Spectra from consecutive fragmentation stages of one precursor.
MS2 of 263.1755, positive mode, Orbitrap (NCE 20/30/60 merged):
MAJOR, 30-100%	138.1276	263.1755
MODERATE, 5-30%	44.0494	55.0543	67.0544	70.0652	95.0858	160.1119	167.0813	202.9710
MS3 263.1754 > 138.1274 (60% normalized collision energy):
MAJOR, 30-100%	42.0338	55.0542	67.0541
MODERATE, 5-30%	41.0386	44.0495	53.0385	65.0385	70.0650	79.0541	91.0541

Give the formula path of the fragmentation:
C15H23N2O2+ -(C6H7NO2)-> C9H16N+
Question: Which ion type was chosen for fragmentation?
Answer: [M+H-H2O]+
Question: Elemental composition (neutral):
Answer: C15H24N2O3
Question: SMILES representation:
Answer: CC(C)(O)C1CCN(Cc2noc3c2COCC3)CC1
